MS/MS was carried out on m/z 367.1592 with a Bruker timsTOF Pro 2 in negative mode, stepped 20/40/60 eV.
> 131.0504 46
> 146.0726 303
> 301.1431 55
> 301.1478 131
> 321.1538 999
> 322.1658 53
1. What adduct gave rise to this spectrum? [M+HCOO]-
2. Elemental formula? C16H20F2N4O
3. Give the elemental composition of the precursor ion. C17H21F2N4O3-
4. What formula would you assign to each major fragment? 321.1538 C16H19F2N4O-, 146.0726 C8H8N3-
5. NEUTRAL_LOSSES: CH2O2 (formic acid from the adduct) to 321.1538
6. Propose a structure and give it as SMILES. Cn1ccc(-c2cc(C(=O)NC3CCC(C(F)F)CC3)n[nH]2)c1
7. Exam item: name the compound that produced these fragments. N-[4-(difluoromethyl)cyclohexyl]-5-(1-methyl-1H-pyrrol-3-yl)-1H-pyrazole-3-carboxamide
